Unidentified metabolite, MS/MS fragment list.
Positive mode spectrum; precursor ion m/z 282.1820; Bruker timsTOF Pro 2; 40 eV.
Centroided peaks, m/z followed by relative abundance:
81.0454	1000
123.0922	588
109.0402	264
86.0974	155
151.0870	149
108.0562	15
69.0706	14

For [M+H]+ the neutral molecule weighs 282.1820 - 1.0073 = 281.1747.
Formula: C14H23N3O3, +2.8 ppm, RDBE 5 (one of 11 candidates at 10 ppm).
MS2 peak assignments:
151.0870 C8H11N2O+, loss of C6H13NO2
123.0922 C7H11N2+, loss of C7H13NO3
109.0402 C5H5N2O+, loss of C9H19NO2
86.0974 C5H12N+, loss of C9H12N2O3; leucine/isoleucine immonium
81.0454 C4H5N2+, loss of C10H19NO3
Annotated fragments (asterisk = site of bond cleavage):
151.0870 *C(=O)Cc1ccn(C(C)C)n1
123.0922 *Cc1ccn(C(C)C)n1
109.0402 *C(=O)Cc1ccn(*)n1
86.0974 *NC(*)C(C)CC
Verdict: CCC(C)C(NC(=O)Cc1ccn(C(C)C)n1)C(=O)O (formula C14H23N3O3).
